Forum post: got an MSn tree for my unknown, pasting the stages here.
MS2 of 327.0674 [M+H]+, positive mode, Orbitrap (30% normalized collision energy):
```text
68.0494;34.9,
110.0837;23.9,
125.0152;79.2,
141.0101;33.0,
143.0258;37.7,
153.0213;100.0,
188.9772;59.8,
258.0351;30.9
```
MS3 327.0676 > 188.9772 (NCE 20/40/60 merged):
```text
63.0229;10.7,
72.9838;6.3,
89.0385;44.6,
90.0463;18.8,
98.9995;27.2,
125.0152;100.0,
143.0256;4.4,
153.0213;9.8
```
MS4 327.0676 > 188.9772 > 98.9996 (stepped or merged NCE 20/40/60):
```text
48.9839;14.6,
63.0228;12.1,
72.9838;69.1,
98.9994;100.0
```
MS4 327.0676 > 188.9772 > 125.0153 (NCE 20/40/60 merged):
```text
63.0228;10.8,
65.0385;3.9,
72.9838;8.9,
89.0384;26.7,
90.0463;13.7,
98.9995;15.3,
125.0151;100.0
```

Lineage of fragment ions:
C13H16ClN4O2S+ -(C6H10N4)-> C7H6ClO2S+ -(O2S)-> C7H6Cl+
FORMULA	C13H15ClN4O2S
SMILES	Cc1ccc(Cl)cc1S(=O)(=O)N1CCC(n2ccnn2)C1
